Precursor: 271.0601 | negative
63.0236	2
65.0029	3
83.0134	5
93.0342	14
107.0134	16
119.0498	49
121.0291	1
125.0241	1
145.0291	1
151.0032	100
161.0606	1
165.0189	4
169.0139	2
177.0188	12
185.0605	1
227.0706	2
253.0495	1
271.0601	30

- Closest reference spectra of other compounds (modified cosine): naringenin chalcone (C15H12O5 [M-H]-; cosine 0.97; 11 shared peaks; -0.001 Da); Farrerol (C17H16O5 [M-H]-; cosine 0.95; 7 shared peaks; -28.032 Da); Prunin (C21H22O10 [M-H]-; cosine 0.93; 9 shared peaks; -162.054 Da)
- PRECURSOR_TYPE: [M-H]-
- Molecule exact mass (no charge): 272.0685
- Elemental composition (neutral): C15H12O5
- How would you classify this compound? Flavans
- How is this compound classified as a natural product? Shikimates and Phenylpropanoids; Flavonoids
- Which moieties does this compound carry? ketone, phenol, benzene ring
- Proposed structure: O=C1CC(c2ccc(O)cc2)Oc2cc(O)cc(O)c21
- Can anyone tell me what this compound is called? naringenin
- Organisms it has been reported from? Solanum lycopersicum, Prunus persica, among others
- MS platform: Orbitrap ID-X
- Which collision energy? NCE 30
